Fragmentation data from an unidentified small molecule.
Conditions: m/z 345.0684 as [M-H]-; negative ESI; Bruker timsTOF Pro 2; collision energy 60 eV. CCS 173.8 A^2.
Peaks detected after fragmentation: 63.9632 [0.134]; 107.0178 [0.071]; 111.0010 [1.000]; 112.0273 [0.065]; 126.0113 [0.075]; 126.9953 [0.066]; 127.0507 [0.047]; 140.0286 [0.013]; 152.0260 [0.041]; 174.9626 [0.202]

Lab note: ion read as [M-H]-, so M = 345.0684 + 1.0073 = 346.0757 Da.
Formula: C14H19ClN2O4S, +0.8 ppm, RDBE 6 (one of 114 candidates at 10 ppm).
Consistent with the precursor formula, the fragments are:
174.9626 C6H4ClO2S-, loss of C8H14N2O2
127.0507 C5H7N2O2-, loss of C9H11ClO2S
112.0273 C4H4N2O2-, loss of C10H14ClO2S
111.0010 C6H4Cl-, loss of C8H14N2O4S
107.0178 C3H7O2S-, loss of C11H11ClN2O2
63.9632 O2S-, loss of C14H18ClN2O2
Note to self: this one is CNC(=O)C(C)NC(=O)C(C)(C)S(=O)(=O)c1ccc(Cl)cc1, C14H19ClN2O4S.
